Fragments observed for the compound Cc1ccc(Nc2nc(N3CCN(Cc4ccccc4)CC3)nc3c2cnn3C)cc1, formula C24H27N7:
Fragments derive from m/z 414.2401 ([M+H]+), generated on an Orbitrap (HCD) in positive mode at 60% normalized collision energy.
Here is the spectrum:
91.0538 60 C7H7+
238.1084 67 C13H12N5+
253.1191 19 C13H13N6+
255.1342 18 C13H15N6+
267.1346 22 C14H15N6+
279.1355 10 C15H15N6+
281.1507 100 C15H17N6+
307.1666 6 C17H19N6+
